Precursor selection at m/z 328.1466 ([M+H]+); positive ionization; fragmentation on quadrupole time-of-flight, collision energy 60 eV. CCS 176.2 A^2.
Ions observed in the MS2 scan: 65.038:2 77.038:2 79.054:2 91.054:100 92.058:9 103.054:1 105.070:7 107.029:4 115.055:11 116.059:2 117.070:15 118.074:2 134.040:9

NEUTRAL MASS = 327.1383
FORMULA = C18H18FN3O2
SMILES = N#Cc1ccc(F)c(CNC(=O)NC(CO)Cc2ccccc2)c1
